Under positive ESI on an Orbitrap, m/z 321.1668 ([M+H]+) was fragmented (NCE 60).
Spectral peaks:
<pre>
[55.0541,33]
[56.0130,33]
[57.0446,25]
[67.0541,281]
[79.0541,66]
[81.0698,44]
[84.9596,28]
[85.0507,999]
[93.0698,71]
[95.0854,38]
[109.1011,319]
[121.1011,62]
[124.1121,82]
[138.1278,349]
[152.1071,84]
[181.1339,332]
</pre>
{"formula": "C14H20N6O3", "precursor_ion": "C14H21N6O3+", "smiles": "CCC1CCC2(CC1)NC(=O)N(CC(=O)Nc1ncn[nH]1)C2=O"}
